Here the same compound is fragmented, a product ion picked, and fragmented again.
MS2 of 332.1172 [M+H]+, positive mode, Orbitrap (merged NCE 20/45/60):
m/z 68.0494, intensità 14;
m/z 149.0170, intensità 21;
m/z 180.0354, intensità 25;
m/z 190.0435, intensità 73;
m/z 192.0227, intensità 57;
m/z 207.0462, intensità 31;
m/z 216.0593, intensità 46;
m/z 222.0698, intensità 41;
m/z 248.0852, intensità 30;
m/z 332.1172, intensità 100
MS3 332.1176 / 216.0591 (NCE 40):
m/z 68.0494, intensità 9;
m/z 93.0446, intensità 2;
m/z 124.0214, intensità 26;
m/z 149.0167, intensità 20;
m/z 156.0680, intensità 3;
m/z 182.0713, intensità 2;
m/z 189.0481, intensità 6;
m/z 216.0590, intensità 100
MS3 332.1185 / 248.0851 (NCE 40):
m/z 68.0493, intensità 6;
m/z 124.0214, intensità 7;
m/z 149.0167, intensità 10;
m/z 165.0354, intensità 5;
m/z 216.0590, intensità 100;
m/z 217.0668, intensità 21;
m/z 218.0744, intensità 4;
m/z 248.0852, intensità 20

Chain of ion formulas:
C15H18N5O2S+, minus C4H8N2O2 gives C11H10N3S+
C15H18N5O2S+, minus C3H4N2O gives C12H14N3OS+
FORMULA: C15H17N5O2S
SMILES: COC1CC(c2nnc(C)o2)N(c2ncnc3sc(C)cc23)C1
